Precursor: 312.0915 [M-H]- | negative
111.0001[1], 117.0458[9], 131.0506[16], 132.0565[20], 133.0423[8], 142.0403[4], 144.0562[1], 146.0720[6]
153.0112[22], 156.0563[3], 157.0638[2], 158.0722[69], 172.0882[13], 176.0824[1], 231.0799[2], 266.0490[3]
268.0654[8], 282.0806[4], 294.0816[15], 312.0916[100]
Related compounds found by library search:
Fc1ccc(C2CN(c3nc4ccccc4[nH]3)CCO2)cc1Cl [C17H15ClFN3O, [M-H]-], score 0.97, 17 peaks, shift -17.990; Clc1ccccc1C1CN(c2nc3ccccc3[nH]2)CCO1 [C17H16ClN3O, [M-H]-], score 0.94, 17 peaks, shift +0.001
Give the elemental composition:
C17H16ClN3O
Which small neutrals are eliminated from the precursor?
H2O (water) to 294.0816
Title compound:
2-[(2S)-2-(4-chlorophenyl)morpholin-4-yl]-1H-1,3-benzodiazole
Candidate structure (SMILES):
Clc1ccc(C2CN(c3nc4ccccc4[nH]3)CCO2)cc1
Instrument:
Bruker timsTOF Pro 2
Which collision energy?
stepped 20/40/60 eV
CCS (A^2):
177.5
